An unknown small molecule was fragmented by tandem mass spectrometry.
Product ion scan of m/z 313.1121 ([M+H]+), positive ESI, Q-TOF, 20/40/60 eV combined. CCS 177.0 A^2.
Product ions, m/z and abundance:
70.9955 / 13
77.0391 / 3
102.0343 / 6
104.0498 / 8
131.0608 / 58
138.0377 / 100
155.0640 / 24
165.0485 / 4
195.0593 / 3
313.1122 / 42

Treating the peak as [M+H]+ leaves a neutral of 313.1121 - 1.0073 = 312.1048 Da.
formula_candidates=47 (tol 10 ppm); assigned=C16H16N4OS; error=+1.1 ppm; rdbe=11
Explained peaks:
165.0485 C8H9N2S+, loss of C8H8N2O
155.0640 C7H11N2S+, loss of C9H6N2O
138.0377 C7H8NS+, loss of C9H9N3O
131.0608 C8H7N2+, loss of C8H10N2OS
104.0498 C7H6N+, loss of C9H11N3OS
102.0343 C7H4N+, loss of C9H13N3OS
77.0391 C6H5+, loss of C10H12N4OS; phenyl
Identified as 2-[(4-cyanophenyl)amino]-N-[(2-cyclopropyl-1,3-thiazol-4-yl)methyl]acetamide (C16H16N4OS); SMILES: N#Cc1ccc(NCC(=O)NCc2csc(C3CC3)n2)cc1
